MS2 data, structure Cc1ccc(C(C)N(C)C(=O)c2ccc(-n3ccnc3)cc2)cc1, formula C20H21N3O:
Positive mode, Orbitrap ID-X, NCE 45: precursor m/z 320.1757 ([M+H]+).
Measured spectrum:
peak	m/e	abundance	Ion
1	202.0973	100	C11H12N3O+
2	144.0680	35	C9H8N2+
3	145.0758	21	C9H9N2+
4	320.1754	10	C20H22N3O+
5	200.0816	10	C11H10N3O+
6	118.0649	5	C8H8N+
7	171.0551	5	C10H7N2O+
8	58.0286	4	C2H4NO+
